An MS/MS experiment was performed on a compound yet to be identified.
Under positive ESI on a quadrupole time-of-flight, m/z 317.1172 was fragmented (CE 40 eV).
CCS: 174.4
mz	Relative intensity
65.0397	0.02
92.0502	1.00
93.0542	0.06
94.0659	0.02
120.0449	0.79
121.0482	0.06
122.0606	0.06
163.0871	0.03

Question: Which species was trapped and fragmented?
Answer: [M+H]+
Question: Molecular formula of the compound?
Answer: C16H17ClN4O
Question: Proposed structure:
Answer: c1nc(N2CCN(C(=O)c3cncc(C)c3)CC2)ccc1Cl
